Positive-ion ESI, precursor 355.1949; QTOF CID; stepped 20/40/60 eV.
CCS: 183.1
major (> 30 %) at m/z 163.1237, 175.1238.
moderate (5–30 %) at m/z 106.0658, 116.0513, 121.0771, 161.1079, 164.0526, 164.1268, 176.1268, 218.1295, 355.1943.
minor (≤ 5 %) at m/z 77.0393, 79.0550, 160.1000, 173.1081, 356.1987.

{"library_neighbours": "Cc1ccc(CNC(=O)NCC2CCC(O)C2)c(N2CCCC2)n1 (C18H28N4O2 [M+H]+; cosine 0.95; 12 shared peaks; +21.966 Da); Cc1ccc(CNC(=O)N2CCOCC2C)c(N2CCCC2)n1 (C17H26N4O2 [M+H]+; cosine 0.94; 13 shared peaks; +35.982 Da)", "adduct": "[M+H]+", "candidate_formulas": "C21H32Cl2 (-1.4 ppm), C17H24F2N4O2 (+2.5 ppm), C17H33ClFO2P (-4.1 ppm), C10H27N8O4P (-4.7 ppm), C20H23FN4O (+5.7 ppm); 43 CHNOPSFCl formulas within 10 ppm", "formula": "C17H24F2N4O2", "precursor_ion": "C17H25F2N4O2+", "fragments": "164.0526 C6H8F2NO2+, 161.1079 C10H13N2+, 160.1000 C10H12N2+, 116.0513 C5H7FNO+, 77.0393 C3H6FO+", "smiles": "Cc1ccc(CNC(=O)N2CCC(OC(F)F)C2)c(N2CCCC2)n1"}
